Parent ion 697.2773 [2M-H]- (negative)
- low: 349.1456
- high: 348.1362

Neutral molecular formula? C20H19N3O3
Parent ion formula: C40H37N6O6-
Sum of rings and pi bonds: 13
Instrument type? Bruker timsTOF Pro 2
Energy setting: 20 eV
CCS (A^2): 265.1
